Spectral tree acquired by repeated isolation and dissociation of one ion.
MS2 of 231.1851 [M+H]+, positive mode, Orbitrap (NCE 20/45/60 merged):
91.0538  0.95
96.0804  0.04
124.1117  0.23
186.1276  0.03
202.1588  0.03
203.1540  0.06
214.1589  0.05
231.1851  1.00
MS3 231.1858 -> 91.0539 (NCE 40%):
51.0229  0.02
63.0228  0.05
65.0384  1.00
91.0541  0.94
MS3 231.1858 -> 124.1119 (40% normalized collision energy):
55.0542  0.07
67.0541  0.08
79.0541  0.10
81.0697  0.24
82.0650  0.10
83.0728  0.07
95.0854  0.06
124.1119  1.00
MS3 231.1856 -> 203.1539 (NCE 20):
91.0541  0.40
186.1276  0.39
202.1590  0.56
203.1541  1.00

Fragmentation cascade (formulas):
C15H23N2+ -(C8H16N2)-> C7H7+
C15H23N2+ -(C7H9N)-> C8H14N+
C15H23N2+ -(C2H4)-> C13H19N2+
Which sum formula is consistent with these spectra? C15H22N2
Compound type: Benzylpiperidines
Can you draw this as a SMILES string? c1ccc(CN2CCCCC23CCNC3)cc1
